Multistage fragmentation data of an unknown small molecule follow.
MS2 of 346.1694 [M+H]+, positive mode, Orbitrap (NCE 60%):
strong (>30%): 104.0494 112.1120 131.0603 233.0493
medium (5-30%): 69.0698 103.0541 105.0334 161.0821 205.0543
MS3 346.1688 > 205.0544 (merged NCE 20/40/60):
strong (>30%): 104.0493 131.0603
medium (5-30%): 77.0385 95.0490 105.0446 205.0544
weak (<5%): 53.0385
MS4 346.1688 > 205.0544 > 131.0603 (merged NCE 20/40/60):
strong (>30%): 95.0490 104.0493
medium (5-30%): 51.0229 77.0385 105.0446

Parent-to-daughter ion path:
C17H24N5OS+ -(C8H15NO)-> C9H9N4S+
MolecularFormula:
C17H23N5OS
SMILES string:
CC1CCCC(C)N1C(=O)CSc1nnc(-c2ccccc2)n1N
